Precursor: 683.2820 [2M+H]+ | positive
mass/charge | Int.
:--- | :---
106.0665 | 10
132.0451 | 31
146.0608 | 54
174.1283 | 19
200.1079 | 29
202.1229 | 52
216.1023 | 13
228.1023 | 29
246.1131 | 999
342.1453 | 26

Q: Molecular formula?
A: C18H19N3O4
Q: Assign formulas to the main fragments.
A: 246.1131 C14H16NO3+; 202.1229 C13H16NO+; 146.0608 C9H8NO+; 132.0451 C8H6NO+
Q: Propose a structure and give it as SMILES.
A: CC1(C)CC1(C(=O)O)C(=O)Nc1cccc(Cn2cccnc2=O)c1
Q: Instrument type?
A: Bruker timsTOF Pro 2
Q: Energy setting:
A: 60 eV
Q: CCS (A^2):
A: 247.0
